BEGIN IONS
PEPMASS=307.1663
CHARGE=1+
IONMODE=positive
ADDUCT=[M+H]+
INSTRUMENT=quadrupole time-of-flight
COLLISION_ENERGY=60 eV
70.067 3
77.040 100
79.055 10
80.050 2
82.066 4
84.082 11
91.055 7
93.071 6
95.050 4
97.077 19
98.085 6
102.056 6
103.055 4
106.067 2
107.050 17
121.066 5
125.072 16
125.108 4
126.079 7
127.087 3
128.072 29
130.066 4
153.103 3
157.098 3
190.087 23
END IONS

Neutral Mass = 306.1580
Precursor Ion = C16H23N2O4+
Fragments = 190.087 C11H12NO2+; 128.072 C6H10NO2+; 107.050 C7H7O+; 97.077 C5H9N2+; 77.040 C6H5+
Diagnostic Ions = 77.040 = phenyl
Formula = C16H22N2O4
Rdbe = 7
Groups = ester; methoxy; tertiary amine; carbamate; benzene ring
Smiles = COC(=O)C(C)N1CCCN(C(=O)Oc2ccccc2)CC1
